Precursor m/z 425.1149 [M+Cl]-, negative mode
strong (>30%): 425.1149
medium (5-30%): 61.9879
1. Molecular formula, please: C19H23ClN4O3
2. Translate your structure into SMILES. CN(CC(=O)NC1CC1)C(=O)C1CCN(c2noc3ccc(Cl)cc23)CC1
3. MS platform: Orbitrap ID-X
4. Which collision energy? NCE 15/20/60 merged
